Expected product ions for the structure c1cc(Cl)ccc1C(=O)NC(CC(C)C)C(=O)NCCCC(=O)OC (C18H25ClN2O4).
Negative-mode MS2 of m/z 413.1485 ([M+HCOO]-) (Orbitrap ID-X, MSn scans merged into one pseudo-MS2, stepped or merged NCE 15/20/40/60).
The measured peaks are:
strong (>30%): 250.063
medium (5-30%): 84.045 111.000 149.003 150.011 164.998 206.073 367.141
